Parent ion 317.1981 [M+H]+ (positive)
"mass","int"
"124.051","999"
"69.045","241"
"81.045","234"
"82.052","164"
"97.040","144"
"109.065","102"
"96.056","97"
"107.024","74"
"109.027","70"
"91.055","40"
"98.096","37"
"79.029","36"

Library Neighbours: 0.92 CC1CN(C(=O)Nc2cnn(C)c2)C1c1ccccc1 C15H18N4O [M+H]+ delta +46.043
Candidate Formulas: C15H29N2O3P (-2.4 ppm), C17H24N4O2 (+2.8 ppm), C14H28ClF3N2 (+4.8 ppm), C16H28O6 (+7.1 ppm), C14H25F5N2 (-9.4 ppm); 19 CHNOPSFCl formulas within 10 ppm
Formula: C17H24N4O2
Groups: urea; piperidine; furan; pyrazole
Smiles: CCc1ccc(C2CC(C)CCN2C(=O)Nc2cnn(C)c2)o1
Instrument: Bruker timsTOF Pro 2
Collision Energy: 60 eV
Ccs: 184.5
